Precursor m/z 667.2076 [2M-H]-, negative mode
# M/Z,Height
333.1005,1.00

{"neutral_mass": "334.1077", "formula": "C15H15FN4O4", "fragments": "333.1005 C15H14FN4O4-", "instrument": "Bruker timsTOF Pro 2", "collision_energy": "20 eV", "ccs": "241.4"}
